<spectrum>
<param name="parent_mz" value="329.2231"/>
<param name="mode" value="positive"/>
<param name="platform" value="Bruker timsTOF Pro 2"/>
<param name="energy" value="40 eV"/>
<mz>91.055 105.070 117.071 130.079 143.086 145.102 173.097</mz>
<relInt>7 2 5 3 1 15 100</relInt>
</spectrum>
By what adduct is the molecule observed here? [M+H]+. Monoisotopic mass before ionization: 328.2151. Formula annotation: C20H28N2O2. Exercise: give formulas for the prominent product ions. 173.097 C12H13O+; 145.102 C11H13+; 117.071 C9H9+; 91.055 C7H7+. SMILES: CN(C)C(=O)C1CCN(C(=O)c2cccc(C3CCCC3)c2)CC1.
